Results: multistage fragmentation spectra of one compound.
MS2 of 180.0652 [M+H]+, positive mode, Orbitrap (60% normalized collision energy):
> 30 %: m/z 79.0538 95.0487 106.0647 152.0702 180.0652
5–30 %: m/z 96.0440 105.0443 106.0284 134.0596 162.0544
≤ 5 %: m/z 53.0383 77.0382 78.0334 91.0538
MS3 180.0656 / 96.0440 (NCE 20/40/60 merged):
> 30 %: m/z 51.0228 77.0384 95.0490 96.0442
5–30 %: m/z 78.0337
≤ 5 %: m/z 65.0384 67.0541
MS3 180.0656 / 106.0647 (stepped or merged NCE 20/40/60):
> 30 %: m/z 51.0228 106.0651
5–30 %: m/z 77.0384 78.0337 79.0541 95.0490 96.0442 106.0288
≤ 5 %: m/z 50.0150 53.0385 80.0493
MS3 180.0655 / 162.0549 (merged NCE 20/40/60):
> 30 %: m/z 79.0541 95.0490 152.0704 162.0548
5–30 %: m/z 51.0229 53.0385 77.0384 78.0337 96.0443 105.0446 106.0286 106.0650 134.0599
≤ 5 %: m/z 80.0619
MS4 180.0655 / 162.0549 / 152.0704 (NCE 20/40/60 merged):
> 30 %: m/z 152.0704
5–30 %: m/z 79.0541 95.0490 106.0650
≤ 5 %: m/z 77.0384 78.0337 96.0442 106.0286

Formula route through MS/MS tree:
C9H10NO3+, minus C4H4O2 gives C5H6NO+
C9H10NO3+, minus C2H2O3 gives C7H8N+
C9H10NO3+, minus H2O gives C9H8NO2+
Top-ranked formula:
C9H9NO3
Compound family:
Organoheterocyclic compounds > Pyridines and derivatives
Which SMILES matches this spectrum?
O=C(O)c1cc2c([nH]c1=O)CCC2
Record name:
2-hydroxy-6,7-dihydro-5H-cyclopenta[b]pyridine-3-carboxylic acid
